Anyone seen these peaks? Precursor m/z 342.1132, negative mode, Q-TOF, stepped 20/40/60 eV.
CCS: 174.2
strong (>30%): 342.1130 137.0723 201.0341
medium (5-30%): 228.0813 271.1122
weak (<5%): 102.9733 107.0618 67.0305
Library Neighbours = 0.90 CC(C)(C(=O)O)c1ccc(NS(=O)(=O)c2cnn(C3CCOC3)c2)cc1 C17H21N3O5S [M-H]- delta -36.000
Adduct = [M-H]-
Formula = C14H21N3O5S
Smiles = C1OCCC1n1cc(S(=O)(=O)N2CCC(C)(C)C2C(=O)O)cn1
